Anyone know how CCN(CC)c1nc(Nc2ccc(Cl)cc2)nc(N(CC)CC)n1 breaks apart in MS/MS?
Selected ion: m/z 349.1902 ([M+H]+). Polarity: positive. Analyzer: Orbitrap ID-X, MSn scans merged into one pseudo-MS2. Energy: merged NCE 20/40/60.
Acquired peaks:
intense [above 30% of base peak] | 349.1897 [C17H26ClN6+]
moderate [5-30%] | 178.0166 99.0915 321.1588 [C15H22ClN6+] 75.0228 [C6H3+] 139.0057 71.0602 124.0867 43.0291 206.0480 223.0746 293.1277 [C13H18ClN6+] 68.0242
faint [below 5%] | 151.0057 129.0101 96.0555
